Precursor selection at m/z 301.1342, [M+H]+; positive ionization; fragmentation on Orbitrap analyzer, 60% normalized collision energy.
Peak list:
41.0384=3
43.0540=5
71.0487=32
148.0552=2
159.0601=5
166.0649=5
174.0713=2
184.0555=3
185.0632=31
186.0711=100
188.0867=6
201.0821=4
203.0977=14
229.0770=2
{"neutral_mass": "300.1274", "precursor_ion": "C17H18FN2O2+", "fragments": "186.0711 C12H9FN+; 185.0632 C12H8FN+; 71.0487 C4H7O+", "formula": "C17H17FN2O2", "groups": "amide, benzene ring, pyridine, aryl fluoride", "smiles": "c1(-c2ccc(F)cc2)ncccc1CNC(=O)C1CCCO1", "name": "N-{[2-(4-FLUOROPHENYL)PYRIDIN-3-YL]METHYL}OXOLANE-2-CARBOXAMIDE"}
